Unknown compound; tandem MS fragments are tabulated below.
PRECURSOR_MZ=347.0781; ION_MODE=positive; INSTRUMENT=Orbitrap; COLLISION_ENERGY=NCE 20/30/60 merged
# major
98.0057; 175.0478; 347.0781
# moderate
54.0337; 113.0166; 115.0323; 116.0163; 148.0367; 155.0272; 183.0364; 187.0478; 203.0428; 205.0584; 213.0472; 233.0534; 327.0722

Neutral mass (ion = [M+H]+): 347.0781 - 1.0073 = 346.0708 Da.
Searched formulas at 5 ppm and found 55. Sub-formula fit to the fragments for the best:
C13H13F3N4O2S -0.9 ppm, 100%
C10H20ClFN4O2S2 +2.3 ppm, 97%
C14H17F2N2O2PS -2.4 ppm, 97%
C9H20FN4O3PS2 +2.8 ppm, 97%
In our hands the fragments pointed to C13H13F3N4O2S: -0.9 ppm, RDBE 8.
The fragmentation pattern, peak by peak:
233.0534 C9H8F3N2O2+, loss of C4H6N2S
213.0472 C9H7F2N2O2+, loss of C4H7FN2S
175.0478 C7H6F3N2+, loss of C6H8N2O2S
115.0323 C4H7N2S+, loss of C9H7F3N2O2
98.0057 C4H4NS+, loss of C9H10F3N3O2
Give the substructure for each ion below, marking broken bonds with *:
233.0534 *C(=O)Cn1nc(C(F)(F)F)c2c1CCOC2
115.0323 *NCc1nccs1
98.0057 *Cc1nccs1
Structure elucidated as O=C(Cn1nc(C(F)(F)F)c2c1CCOC2)NCc1nccs1; its formula is C13H13F3N4O2S.
